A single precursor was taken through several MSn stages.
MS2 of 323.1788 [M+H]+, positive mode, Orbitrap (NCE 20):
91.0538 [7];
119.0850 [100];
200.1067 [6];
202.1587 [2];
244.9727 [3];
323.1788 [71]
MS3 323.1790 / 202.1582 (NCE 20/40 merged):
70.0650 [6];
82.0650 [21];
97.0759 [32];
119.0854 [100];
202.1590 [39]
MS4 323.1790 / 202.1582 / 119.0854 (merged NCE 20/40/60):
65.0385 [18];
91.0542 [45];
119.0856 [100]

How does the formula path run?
C17H27N2O2S+, minus C3H7NO2S gives C14H20N+, minus C5H9N gives C9H11+
Question: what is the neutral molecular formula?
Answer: C17H26N2O2S
Question: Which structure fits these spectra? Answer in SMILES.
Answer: Cc1ccc(C)c(CN2CCCC(NS(=O)(=O)C3CC3)C2)c1
